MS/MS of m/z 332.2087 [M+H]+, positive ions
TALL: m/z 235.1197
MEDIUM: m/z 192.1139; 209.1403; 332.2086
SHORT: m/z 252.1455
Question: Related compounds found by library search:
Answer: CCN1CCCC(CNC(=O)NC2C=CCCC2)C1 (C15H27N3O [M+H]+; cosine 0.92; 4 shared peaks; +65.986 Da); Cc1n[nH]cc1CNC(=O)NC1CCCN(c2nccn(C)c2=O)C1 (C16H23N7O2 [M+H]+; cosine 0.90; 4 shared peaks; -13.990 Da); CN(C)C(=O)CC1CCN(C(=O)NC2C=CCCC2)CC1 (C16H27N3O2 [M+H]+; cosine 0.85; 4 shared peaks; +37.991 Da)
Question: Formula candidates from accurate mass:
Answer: C14H26FN5O3 (-1.6 ppm), C17H25N5O2 (+1.8 ppm), C14H29ClF3N3 (+3.7 ppm), C12H23F2N9 (-9.1 ppm), C15H24F3N5 (+9.2 ppm); 17 CHNOPSFCl formulas within 10 ppm
Question: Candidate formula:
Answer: C17H25N5O2
Question: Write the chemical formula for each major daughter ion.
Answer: 252.1455 C11H18N5O2+; 235.1197 C11H15N4O2+; 209.1403 C10H17N4O+; 192.1139 C10H14N3O+
Question: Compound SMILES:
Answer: O=C(NC1C=CCCC1)NC1CCCN(c2nccn(C)c2=O)C1
Question: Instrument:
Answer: Bruker timsTOF Pro 2
Question: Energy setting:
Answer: 20 eV
Question: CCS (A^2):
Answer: 182.1
